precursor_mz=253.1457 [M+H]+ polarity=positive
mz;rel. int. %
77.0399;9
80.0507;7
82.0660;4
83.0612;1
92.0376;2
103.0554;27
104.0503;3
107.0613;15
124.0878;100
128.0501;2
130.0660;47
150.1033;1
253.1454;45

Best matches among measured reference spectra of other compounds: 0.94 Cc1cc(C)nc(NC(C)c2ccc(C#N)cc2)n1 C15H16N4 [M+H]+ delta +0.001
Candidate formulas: C12H17FN4O (-0.9 ppm), C15H16N4 (+3.7 ppm), C11H24O4S (-4.4 ppm); 13 CHNOPSFCl formulas within 10 ppm
Elemental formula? C15H16N4
Q: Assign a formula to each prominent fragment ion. 130.0660 C9H8N+, 124.0878 C6H10N3+, 107.0613 C6H7N2+, 103.0554 C8H7+, 77.0399 C6H5+
Proposed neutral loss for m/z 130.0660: C6H9N3
Are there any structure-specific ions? 77.0399 = phenyl
Total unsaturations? 10
What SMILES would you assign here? Cc1cnc(NC(C)c2ccc(C#N)cc2)nc1C
MS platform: Bruker timsTOF Pro 2
CE: 20/40/60 eV combined
